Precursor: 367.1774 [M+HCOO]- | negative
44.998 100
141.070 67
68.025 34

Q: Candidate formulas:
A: C19H22N4O (-0.5 ppm), C19H30S2 (+0.9 ppm), C11H24ClFN8 (-1.4 ppm), C11H26N6O3S (+1.5 ppm), C14H22F4N4 (+3.5 ppm); 13 CHNOPSFCl formulas within 5 ppm
Q: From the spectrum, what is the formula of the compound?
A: C19H22N4O
Q: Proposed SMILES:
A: CC(C)C(Cn1ccnn1)NC(=O)Cc1cccc2ccccc12
Q: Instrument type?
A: Orbitrap ID-X
Q: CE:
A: NCE 60%
